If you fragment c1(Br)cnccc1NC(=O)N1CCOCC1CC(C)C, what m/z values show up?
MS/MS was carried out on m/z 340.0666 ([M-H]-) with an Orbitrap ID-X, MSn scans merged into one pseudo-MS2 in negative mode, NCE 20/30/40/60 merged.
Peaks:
340.066 : 100, 196.935 : 8, 170.956 : 48, 142.124 : 7, 112.113 : 5, 91.030 : 37, 78.919 : 40, 64.019 : 5, 50.003 : 3
